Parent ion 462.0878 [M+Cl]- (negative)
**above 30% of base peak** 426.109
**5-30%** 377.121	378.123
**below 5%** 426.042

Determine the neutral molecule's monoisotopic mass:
427.1177
What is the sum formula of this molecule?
C19H20F3N3O3S
What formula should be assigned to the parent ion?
C19H20ClF3N3O3S-
Candidate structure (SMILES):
O=C(c1ccncc1)N1CCC(CNS(=O)(=O)c2ccc(C(F)(F)F)cc2)CC1
MS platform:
Orbitrap ID-X
Energy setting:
NCE 15
